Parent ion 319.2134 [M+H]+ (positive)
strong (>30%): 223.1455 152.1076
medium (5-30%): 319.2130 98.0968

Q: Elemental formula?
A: C17H26N4O2
Q: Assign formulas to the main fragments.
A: 223.1455 C12H19N2O2+; 152.1076 C9H14NO+; 98.0968 C6H12N+
Q: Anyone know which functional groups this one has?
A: amide; lactam; piperidine; pyrazole
Q: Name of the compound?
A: 5-{2-[(3,5-dimethyl-1H-pyrazol-1-yl)methyl]piperidine-1-carbonyl}piperidin-2-one
Q: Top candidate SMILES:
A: Cc1cc(C)n(CC2CCCCN2C(=O)C2CCC(=O)NC2)n1
Q: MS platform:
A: Bruker timsTOF Pro 2
Q: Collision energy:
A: 20/40/60 eV combined
Q: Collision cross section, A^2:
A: 172.2
